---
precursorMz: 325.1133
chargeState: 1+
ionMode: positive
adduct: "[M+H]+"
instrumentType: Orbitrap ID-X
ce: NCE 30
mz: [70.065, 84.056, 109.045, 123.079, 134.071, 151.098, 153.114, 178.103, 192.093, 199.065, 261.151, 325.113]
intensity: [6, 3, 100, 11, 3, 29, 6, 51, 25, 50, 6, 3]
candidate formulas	C14H17FN4O2S (+1.2 ppm), C13H19ClF2N2O3 (+2.5 ppm), C9H12F4N8O (-3.1 ppm), C11H15F3N4O4 (+4.6 ppm); 28 CHNOPSFCl formulas within 5 ppm
formula	C14H17FN4O2S
fragments	199.065 C7H11N4OS+; 151.098 C7H11N4+; 109.045 C7H6F+
smiles	Cc1nc(C2CCCN2S(=O)(=O)Cc2cccc(F)c2)n[nH]1
name	3-{1-[(3-FLUOROPHENYL)METHANESULFONYL]PYRROLIDIN-2-YL}-5-METHYL-4H-1,2,4-TRIAZOLE
